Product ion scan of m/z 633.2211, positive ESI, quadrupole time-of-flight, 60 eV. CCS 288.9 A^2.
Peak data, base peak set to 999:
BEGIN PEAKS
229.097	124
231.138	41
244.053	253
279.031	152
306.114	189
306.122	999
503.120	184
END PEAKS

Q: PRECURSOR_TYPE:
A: [2M+Na]+
Q: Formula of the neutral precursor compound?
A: C18H15N3O2
Q: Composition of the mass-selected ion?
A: C36H30N6NaO4+
Q: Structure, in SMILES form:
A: O=C(Nc1ccc(-c2ncccn2)cc1)c1ccoc1C1CC1
Q: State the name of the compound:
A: 2-cyclopropyl-N-[4-(pyrimidin-2-yl)phenyl]furan-3-carboxamide
